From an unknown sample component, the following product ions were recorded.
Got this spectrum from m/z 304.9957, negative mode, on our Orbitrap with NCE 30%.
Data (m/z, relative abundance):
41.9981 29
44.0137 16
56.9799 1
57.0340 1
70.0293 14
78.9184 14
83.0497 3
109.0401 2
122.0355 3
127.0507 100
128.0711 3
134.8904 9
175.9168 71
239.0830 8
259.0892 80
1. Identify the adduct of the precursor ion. [M-H]-
2. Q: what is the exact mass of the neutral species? 306.0038
3. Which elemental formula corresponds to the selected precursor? C10H14BrN2O2S-
4. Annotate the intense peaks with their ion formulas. 175.9168 C4H3BrNS-, 83.0497 C5H7O-, 78.9184 Br-, 70.0293 C3H4NO-, 44.0137 CH2NO-, 41.9981 CNO-
5. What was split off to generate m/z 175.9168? C6H11NO2
6. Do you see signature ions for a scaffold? 78.9184 = bromide, 41.9981 = cyanate
7. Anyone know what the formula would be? C10H15BrN2O2S
8. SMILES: Cc1nsc(Br)c1C(=O)NC(C)CC(C)O
